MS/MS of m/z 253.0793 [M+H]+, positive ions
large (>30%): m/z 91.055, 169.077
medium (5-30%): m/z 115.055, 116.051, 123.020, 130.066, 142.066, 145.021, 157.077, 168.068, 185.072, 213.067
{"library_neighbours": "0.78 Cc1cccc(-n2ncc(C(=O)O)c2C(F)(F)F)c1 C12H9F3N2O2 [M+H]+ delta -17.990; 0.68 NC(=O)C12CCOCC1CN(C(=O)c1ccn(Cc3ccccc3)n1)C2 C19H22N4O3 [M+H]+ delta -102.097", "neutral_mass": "252.0710", "formula": "C12H10F2N2O2", "fragments": "213.067 C12H9N2O2+, 168.068 C11H8N2+, 145.021 C5H3F2N2O+, 123.020 C5H3N2O2+", "smiles": "Cc1ccccc1-n1ncc(C(=O)O)c1C(F)F", "instrument": "Bruker timsTOF Pro 2", "collision_energy": "40 eV"}
